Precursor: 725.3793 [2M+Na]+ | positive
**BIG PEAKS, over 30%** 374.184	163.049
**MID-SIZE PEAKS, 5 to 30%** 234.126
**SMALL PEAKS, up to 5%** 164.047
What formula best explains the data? C21H25N3O2
What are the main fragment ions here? 374.184 C21H25N3NaO2+, 234.126 C15H17NNa+, 163.049 C6H8N2NaO2+
Which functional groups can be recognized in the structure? lactam; urea; benzene ring; pyrrolidine
Annotation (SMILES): N1(C(=O)NC2CCN(C)C2=O)CCCC1Cc1ccc2ccccc2c1
Instrument: Bruker timsTOF Pro 2
Which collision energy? 60 eV
CCS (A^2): 264.4
